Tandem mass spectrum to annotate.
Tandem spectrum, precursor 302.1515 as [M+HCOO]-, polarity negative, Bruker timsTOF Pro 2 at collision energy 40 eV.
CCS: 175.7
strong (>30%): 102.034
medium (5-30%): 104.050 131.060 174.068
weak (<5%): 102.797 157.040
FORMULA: C15H19N3O
SMILES: C=CCC(CC)NC(=O)NCc1cccc(C#N)c1
